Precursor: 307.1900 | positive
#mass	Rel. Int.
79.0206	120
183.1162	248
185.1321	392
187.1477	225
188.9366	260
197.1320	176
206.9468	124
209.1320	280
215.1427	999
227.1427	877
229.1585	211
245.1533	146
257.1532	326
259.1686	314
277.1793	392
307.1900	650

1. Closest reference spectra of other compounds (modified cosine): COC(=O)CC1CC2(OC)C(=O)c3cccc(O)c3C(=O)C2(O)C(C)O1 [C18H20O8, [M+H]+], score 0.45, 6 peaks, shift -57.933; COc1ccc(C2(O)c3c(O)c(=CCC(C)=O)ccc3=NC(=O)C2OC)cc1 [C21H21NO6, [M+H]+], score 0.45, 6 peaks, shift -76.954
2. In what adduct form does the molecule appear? [M+H]+
3. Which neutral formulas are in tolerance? C18H26O4 (-1.3 ppm), C13H27ClN4O2 (+1.5 ppm), C12H27N4O3P (+2.1 ppm), C11H26N6O2S (-3.5 ppm); 9 CHNOPSFCl formulas within 5 ppm
4. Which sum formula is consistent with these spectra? C18H26O4
5. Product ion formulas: 227.1427 C16H19O+; 215.1427 C15H19O+; 185.1321 C14H17+
6. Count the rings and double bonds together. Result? 6
7. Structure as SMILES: COC(=O)CCC1(C)C(C)=CC(=O)C23COCC2CCCC13
8. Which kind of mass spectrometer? Orbitrap ID-X
9. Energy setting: NCE 20/30 merged
